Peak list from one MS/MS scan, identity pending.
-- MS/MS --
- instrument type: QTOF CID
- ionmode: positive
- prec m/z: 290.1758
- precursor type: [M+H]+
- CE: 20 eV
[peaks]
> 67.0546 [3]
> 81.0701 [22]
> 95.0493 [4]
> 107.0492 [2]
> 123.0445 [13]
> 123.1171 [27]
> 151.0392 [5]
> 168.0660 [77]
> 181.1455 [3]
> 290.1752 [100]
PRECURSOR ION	C17H24NO3+
FORMULA	C17H23NO3
SMILES	CC(NC(=O)COc1ccccc1O)C1CC2CCC1C2
NAME	N-(1-{bicyclo[2.2.1]heptan-2-yl}ethyl)-2-(2-hydroxyphenoxy)acetamide
